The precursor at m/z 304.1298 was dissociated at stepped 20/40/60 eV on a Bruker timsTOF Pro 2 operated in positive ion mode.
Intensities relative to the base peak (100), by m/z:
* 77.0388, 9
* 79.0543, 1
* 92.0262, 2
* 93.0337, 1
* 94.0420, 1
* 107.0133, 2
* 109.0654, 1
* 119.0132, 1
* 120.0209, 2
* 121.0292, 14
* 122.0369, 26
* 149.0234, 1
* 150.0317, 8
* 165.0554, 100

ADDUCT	[M+H]+
DIAGNOSTIC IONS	77.0388 = phenyl
FORMULA	C15H17N3O4
GROUPS	amide, methoxy, benzene ring
SMILES	c1(OC)cccc(C(=O)NCc2nc(C3CC3)no2)c1OC
NAME	N-[(3-cyclopropyl-1,2,4-oxadiazol-5-yl)methyl]-2,3-dimethoxybenzamide
